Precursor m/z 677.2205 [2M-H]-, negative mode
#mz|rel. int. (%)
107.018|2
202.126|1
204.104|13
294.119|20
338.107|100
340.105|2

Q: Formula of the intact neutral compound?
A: C16H21NO5S
Q: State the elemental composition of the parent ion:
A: C32H41N2O10S2-
Q: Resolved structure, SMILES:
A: c1(C(=O)O)ccccc1C1CCN(C(=O)C(C)S(C)(=O)=O)CC1
Q: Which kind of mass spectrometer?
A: Bruker timsTOF Pro 2
Q: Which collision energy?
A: 40 eV
Q: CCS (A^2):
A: 259.0
